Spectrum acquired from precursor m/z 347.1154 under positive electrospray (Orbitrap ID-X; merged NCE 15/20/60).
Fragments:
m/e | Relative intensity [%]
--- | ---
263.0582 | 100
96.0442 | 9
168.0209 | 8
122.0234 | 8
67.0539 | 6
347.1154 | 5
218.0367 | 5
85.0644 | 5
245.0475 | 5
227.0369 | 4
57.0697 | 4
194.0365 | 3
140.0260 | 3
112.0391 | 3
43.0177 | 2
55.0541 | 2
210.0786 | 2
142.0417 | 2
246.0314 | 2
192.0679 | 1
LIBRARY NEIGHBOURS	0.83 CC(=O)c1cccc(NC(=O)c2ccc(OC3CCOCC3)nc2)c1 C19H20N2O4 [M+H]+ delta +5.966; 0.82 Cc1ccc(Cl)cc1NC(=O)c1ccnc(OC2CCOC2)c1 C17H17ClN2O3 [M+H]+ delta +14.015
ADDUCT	[M+H]+
CANDIDATE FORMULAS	C18H19ClN2O3 (-0.9 ppm), C15H23Cl2F3O (+0.9 ppm), C9H21ClFN6O3P (-1.2 ppm); 43 CHNOPSFCl formulas within 5 ppm
FORMULA	C18H19ClN2O3
FRAGMENTS	263.0582 C13H12ClN2O2+; 168.0209 C8H7ClNO+; 96.0442 C5H6NO+
GROUPS	amide; benzene ring; pyridine; aryl chloride
SMILES	Cc1ccc(Cl)cc1NC(=O)c1ccc(OC2CCOCC2)nc1
NAME	N-(5-chloro-2-methylphenyl)-6-(oxan-4-yloxy)pyridine-3-carboxamide
